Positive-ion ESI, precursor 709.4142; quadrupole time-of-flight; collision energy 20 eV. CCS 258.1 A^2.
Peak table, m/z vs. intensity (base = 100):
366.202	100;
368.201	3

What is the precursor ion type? [2M+Na]+. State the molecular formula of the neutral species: C17H25N7O.
